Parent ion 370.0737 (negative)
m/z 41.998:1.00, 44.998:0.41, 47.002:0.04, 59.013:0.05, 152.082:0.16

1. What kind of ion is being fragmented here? [M+Cl]-
2. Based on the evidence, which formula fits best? C16H18ClN3O3
3. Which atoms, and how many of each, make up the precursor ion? C16H18Cl2N3O3-
4. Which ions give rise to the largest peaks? 152.082 C7H10N3O-; 59.013 C2H3O2-; 44.998 CHO2-; 41.998 CNO-
5. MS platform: Orbitrap ID-X
6. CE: 60% (normalized)
